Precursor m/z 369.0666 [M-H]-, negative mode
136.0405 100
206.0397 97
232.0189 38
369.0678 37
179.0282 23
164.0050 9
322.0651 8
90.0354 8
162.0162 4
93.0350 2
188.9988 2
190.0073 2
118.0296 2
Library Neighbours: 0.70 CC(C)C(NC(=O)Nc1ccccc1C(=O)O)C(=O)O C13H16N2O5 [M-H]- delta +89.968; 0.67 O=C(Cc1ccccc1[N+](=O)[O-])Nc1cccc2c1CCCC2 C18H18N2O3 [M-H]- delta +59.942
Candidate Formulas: C17H14N4O4S (+0.8 ppm), C16H16ClF5O2 (-5.5 ppm), C11H12FN8O4P (+9.6 ppm); 161 CHNOPSFCl formulas within 10 ppm
Formula: C17H14N4O4S
Fragments: 232.0189 C10H6N3O2S-, 206.0397 C9H8N3OS-, 136.0405 C7H6NO2-
Smiles: [O-][N+](=O)c1ccccc1CC(=O)Nc1nc2ccc(NC(C)=O)cc2s1
Instrument: Bruker timsTOF Pro 2
Collision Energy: 20/40/60 eV combined
Ccs: 192.1
